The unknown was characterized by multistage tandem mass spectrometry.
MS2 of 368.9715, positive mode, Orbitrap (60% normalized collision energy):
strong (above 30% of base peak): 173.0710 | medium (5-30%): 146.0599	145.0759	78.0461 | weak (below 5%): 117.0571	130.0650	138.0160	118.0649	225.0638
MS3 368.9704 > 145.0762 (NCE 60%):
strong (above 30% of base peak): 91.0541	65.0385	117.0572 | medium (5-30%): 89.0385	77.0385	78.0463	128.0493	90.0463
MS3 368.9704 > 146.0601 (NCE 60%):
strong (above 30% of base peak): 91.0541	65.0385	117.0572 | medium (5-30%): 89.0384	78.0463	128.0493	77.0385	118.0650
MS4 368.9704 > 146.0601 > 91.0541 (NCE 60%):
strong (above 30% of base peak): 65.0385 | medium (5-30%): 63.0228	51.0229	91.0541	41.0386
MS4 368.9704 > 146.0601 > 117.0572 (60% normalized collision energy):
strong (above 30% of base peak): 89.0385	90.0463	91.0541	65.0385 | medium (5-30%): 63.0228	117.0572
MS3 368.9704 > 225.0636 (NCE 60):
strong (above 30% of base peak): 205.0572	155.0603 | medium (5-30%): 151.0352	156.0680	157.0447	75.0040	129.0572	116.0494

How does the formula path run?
C11H9F3IN2O+ -(C2F3IO)-> C9H9N2+
C11H9F3IN2O+ -(HIO)-> C11H8F3N2+
{"adduct": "[M+H]+", "formula": "C11H8F3IN2O", "smiles": "FC(F)(F)c1cc(=O)n(-c2ccc(I)cc2C)[nH]1"}
